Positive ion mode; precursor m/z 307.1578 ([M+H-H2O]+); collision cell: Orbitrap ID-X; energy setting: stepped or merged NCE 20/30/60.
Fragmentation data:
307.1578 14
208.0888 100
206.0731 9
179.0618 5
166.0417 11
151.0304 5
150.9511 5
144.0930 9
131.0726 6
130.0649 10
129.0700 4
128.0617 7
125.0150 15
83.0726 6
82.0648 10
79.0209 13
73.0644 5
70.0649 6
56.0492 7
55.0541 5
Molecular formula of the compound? C17H25ClN2O2
What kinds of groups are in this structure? alcohol, urea, benzene ring, piperidine, aryl chloride
Identify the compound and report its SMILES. CC(C)CNC(=O)N1CCC(C(O)c2ccc(Cl)cc2)CC1
